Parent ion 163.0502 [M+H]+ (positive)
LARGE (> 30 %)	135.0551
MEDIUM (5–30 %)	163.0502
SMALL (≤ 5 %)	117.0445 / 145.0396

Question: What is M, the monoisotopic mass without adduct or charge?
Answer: 162.0429
Question: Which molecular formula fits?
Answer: C8H6N2O2
Question: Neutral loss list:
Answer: H2O (water) to 145.0396; CO (carbon monoxide) to 135.0551; CH2O2 (formic acid (or H2O + CO)) to 117.0445
Question: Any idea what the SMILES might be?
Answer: O=C(O)c1ccc2cc[nH]c2n1
Question: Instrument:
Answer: Orbitrap ID-X
Question: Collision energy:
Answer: NCE 30%
